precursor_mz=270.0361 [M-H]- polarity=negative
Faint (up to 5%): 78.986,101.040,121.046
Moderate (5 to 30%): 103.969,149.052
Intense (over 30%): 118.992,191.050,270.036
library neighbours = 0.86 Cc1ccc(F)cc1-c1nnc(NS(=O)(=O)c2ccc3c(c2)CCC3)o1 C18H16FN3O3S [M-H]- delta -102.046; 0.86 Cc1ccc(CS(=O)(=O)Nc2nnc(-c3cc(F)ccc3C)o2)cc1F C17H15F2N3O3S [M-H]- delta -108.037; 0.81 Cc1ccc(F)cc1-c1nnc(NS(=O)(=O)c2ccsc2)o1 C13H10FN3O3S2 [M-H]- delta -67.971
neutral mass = 271.0427
candidate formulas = C10H10FN3O3S (+2.5 ppm), C8H12F3N3S2 (+3.3 ppm), C7H9ClF3N5O (-5.1 ppm), C12H11ClFNO3 (+8.2 ppm); 36 CHNOPSFCl formulas within 10 ppm
formula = C10H10FN3O3S
smiles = Cc1ccc(F)cc1-c1nnc(NS(C)(=O)=O)o1
instrument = Bruker timsTOF Pro 2
collision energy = 20/40/60 eV combined
ccs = 158.3
